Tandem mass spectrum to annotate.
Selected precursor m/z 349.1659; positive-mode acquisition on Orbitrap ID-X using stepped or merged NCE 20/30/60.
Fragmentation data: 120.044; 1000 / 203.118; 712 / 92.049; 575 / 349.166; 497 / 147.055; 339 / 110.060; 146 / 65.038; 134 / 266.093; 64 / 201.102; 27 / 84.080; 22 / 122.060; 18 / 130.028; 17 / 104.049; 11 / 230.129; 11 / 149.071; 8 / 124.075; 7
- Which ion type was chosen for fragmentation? [M+H]+
- Formula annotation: C20H20N4O2
- SMILES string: C1(n2cnc3ccccc3c2=O)CCN(C(=O)c2cnccc2C)CC1
